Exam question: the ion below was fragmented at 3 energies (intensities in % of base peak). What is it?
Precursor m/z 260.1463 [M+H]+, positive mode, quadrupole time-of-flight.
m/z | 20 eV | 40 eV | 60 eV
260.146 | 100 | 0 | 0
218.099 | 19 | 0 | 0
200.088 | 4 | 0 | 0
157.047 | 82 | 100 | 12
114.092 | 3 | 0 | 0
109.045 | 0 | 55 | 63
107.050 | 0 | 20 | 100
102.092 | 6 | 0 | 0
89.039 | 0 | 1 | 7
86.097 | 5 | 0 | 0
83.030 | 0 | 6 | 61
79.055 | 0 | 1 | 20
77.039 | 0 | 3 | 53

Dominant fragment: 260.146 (C13H20F2NO2+) at low energy, 107.050 (C7H7O+) at high energy.
Write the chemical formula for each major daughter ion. 218.099 C10H14F2NO2+; 157.047 C8H7F2O+; 109.045 C7H6F+; 107.050 C7H7O+; 79.055 C6H7+; 77.039 C6H5+. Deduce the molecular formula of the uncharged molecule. C13H19F2NO2. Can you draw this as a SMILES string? FC(F)Oc1cccc(CN(CCO)C(C)C)c1.
